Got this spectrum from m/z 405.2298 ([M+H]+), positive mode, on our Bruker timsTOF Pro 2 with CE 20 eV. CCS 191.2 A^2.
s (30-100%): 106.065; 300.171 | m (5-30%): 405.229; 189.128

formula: C24H28N4O2
fragments: 300.171 C17H22N3O2+; 189.128 C13H17O+; 106.065 C7H8N+
smiles: COc1cc(C2(C(=O)Nc3ccn(CCc4ccncc4)n3)CCCC2)ccc1C
